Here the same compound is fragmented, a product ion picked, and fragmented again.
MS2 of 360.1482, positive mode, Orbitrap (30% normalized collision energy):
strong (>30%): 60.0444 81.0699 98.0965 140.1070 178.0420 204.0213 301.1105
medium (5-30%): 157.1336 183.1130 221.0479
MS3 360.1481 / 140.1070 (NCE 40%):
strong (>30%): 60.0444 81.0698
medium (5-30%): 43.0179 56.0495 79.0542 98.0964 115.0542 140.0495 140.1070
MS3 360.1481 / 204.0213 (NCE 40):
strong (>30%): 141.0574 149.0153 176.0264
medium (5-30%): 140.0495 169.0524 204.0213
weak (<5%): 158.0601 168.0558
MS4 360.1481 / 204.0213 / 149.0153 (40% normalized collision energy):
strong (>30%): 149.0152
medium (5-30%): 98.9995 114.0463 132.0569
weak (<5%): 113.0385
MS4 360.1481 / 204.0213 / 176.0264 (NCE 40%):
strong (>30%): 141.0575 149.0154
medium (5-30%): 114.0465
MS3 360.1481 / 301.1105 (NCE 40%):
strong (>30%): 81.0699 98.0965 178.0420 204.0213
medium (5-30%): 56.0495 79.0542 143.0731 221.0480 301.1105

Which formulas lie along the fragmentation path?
C19H23ClN3O2+, minus C11H9ClN2O gives C8H14NO+
C19H23ClN3O2+, minus C8H16N2O gives C11H7ClNO+, minus C2HNO gives C9H6Cl+
C19H23ClN3O2+, minus C8H16N2O gives C11H7ClNO+, minus CO gives C10H7ClN+
C19H23ClN3O2+, minus C2H5NO gives C17H18ClN2O+
Question: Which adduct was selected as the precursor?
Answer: [M+H]+
Question: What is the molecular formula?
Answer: C19H22ClN3O2
Question: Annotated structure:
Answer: Clc1ccc(-c2c[nH]c(C(=O)NC3CCC(NC(C)=O)CC3)c2)cc1
